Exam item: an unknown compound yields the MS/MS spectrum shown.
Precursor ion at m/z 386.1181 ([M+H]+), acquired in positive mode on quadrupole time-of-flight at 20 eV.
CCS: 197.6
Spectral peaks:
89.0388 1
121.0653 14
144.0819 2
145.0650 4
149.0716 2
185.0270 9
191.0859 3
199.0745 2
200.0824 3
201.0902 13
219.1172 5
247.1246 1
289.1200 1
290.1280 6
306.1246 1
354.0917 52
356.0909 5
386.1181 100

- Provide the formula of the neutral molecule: C19H19N3O4S
- In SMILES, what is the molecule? COCc1cccc(S(=O)(=O)Nc2nnc(-c3ccc4c(c3)CCC4)o2)c1
